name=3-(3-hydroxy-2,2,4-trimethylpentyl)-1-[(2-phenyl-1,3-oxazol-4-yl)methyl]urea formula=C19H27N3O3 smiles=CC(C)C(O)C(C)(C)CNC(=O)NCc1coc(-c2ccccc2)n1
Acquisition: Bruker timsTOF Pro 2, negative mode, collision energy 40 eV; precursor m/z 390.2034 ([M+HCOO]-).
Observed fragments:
strong (>30%): 173.072
medium (5-30%): 113.098 144.140 119.050 146.061
weak (<5%): 171.056 170.120 144.047
CCS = 202.7
